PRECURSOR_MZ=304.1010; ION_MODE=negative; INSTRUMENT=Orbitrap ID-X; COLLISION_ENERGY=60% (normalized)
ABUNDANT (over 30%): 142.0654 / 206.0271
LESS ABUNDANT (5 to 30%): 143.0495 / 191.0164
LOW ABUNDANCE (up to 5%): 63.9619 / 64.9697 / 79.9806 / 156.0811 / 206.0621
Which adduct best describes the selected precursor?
[M-H]-
Elemental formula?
C16H19NO3S
Please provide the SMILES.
c1ccc2cc(S(=O)(=O)NCC3(O)CCCC3)ccc2c1
